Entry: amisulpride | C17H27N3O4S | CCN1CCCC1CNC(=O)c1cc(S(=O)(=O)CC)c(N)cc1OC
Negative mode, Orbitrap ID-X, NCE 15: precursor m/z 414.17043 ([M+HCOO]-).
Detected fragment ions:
| m/z | rel. int. |
|---|---|
| 368.16367 | 71 |
| 354.14874 | 3 |
| 44.99764 | 100 |
